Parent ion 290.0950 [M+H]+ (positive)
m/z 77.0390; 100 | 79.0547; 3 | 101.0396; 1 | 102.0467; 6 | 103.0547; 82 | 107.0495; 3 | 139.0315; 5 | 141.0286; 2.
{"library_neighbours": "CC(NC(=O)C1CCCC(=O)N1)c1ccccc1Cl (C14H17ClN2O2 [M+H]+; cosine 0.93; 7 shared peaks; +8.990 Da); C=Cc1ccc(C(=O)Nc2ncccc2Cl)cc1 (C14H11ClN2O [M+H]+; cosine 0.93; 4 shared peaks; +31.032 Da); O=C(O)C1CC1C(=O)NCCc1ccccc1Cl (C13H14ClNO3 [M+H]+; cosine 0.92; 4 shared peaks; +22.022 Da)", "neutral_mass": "289.0870", "candidate_formulas": "C12H17FNO4P (-0.7 ppm), C16H16ClNO2 (+2.7 ppm), C6H14ClF2N7O2 (+4.0 ppm), C11H16ClF4NO (+7.2 ppm), C19H12FNO (-8.9 ppm); 41 CHNOPSFCl formulas within 10 ppm", "formula": "C16H16ClNO2", "precursor_ion": "C16H17ClNO2+", "fragments": "139.0315 C8H8Cl+, 103.0547 C8H7+, 102.0467 C8H6+, 79.0547 C6H7+, 77.0390 C6H5+", "rdbe": "9", "groups": "amide, benzene ring, aryl chloride", "smiles": "CC(NC(=O)COc1ccccc1)c1ccccc1Cl", "instrument": "Bruker timsTOF Pro 2", "collision_energy": "60 eV", "ccs": "167.0"}
